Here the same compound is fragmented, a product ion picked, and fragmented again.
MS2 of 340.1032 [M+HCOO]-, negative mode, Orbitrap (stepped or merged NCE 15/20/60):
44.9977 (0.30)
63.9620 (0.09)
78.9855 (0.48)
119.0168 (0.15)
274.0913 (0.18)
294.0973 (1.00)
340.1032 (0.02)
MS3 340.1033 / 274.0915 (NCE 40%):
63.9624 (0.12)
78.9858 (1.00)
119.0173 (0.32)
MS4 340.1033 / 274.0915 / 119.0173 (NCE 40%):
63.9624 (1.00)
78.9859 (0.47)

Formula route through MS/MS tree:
C13H20F2NO5S-, minus CH3FO2 gives C12H17FNO3S-, minus C8H10FNO gives C4H7O2S-
Which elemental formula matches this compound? C12H19F2NO3S. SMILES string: C1CCC(C(=O)NCC2(S(C)(=O)=O)CC2)CC1(F)F.
